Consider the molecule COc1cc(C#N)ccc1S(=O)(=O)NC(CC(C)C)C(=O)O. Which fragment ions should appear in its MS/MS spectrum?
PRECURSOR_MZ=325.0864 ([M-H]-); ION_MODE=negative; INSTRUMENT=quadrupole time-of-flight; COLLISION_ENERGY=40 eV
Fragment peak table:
>30%: m/z 102.0355 [C7H4N-], 132.0351
5-30%: m/z 211.0191 [C8H7N2O3S-]
<5%: m/z 77.9665 [NO2S-], 147.0574
